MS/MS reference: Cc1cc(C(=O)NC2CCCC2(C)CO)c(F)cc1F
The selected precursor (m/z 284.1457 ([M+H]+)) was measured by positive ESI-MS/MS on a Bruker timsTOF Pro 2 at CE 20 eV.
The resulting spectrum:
95.086 (326, C7H11+), 155.031 (999, C8H5F2O+), 172.058 (888, C8H8F2NO+), 266.136 (635, C15H18F2NO+), 284.147 (420, C15H20F2NO2+)
